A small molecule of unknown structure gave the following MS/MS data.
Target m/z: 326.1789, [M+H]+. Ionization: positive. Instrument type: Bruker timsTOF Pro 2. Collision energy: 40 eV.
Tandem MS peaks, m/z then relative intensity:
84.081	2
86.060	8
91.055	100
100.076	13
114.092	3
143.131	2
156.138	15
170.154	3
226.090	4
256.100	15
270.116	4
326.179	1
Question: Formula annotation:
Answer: C17H27NO3S
Question: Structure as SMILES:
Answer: c1ccccc1CS(=O)(=O)CCN1CCOC(C(C)(C)C)C1
